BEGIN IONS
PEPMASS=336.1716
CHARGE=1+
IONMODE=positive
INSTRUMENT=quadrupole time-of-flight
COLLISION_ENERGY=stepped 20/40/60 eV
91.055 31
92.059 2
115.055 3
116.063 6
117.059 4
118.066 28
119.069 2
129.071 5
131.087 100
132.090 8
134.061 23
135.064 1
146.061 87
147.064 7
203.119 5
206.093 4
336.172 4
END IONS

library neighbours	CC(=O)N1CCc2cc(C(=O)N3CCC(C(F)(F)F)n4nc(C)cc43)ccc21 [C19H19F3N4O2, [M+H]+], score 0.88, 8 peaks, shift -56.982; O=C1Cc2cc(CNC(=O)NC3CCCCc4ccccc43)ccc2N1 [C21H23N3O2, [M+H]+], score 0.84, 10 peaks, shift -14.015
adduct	[M+H]+
neutral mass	335.1634
formula	C20H21N3O2
fragments	146.061 C9H8NO+; 134.061 C8H8NO+; 131.087 C10H11+; 118.066 C8H8N+; 91.055 C7H7+
diagnostic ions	91.055 = benzyl/tropylium
smiles	O=C1Cc2cc(CNC(=O)NC3CCCc4ccccc43)ccc2N1
name	3-[(2-oxo-2,3-dihydro-1H-indol-5-yl)methyl]-1-[(1R)-1,2,3,4-tetrahydronaphthalen-1-yl]urea
